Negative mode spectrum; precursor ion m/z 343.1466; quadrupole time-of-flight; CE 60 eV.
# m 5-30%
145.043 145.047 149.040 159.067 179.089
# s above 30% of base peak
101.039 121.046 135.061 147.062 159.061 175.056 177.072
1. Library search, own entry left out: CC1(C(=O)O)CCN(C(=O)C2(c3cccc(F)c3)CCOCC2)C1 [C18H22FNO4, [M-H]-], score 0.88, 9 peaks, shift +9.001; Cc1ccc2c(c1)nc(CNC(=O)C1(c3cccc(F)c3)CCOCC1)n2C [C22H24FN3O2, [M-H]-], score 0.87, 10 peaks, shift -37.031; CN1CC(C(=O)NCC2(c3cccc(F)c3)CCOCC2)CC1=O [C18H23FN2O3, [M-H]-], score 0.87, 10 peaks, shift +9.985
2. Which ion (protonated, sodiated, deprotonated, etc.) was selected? [M-H]-
3. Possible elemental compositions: C13H29ClN2O4S (+0.6 ppm), C19H21FN2O3 (+0.7 ppm), C16H26Cl2N4 (+1.2 ppm), C14H27F3N2S2 (-8.4 ppm); 62 CHNOPSFCl formulas within 10 ppm
4. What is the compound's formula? C19H21FN2O3
5. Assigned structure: COc1ccnc(CNC(=O)C2(c3cccc(F)c3)CCOCC2)c1
